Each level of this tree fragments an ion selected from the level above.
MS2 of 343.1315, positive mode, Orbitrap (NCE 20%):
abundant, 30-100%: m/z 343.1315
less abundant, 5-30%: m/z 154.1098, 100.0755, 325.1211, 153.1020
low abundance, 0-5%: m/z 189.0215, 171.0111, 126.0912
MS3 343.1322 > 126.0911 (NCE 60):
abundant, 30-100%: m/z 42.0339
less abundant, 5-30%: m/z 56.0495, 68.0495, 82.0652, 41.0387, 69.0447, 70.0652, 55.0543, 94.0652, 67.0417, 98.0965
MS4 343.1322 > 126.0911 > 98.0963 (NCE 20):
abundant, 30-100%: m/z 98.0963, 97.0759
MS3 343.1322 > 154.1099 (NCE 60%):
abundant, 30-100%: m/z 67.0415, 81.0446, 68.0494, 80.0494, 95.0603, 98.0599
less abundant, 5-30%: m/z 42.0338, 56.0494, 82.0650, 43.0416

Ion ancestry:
C15H23N2O5S+ -(C8H11NO4S)-> C7H12NO+ -(CO)-> C6H12N+
C15H23N2O5S+ -(C7H9O4S)-> C8H14N2O+
{"adduct": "[M+H]+", "formula": "C15H22N2O5S", "smiles": "C1CN(C2CN(S(=O)(=O)c3ccccc3OC)CC2O)CCO1", "name": "rac-(3R,4R)-1-(2-methoxybenzenesulfonyl)-4-(morpholin-4-yl)pyrrolidin-3-ol"}
